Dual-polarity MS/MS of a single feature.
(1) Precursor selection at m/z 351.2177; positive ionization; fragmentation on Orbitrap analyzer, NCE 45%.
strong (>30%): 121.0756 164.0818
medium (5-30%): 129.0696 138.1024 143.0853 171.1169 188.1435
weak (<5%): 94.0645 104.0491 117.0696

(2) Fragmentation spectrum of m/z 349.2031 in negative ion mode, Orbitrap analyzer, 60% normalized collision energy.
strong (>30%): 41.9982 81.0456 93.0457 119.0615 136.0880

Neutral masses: 350.2104 from 351.2177 as [M+H]+; 350.2104 from 349.2031 as [M-H]-.
Q: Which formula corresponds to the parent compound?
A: C21H26N4O
Q: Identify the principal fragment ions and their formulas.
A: from the [M-H]- precursor, 136.0880 C7H10N3-, 119.0615 C7H7N2-, 93.0457 C5H5N2-, 81.0456 C4H5N2-, 41.9982 CNO-
Q: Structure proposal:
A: O=C(NC1CCc2nc[nH]c2C1)NC1C2CCC1Cc1ccccc1C2
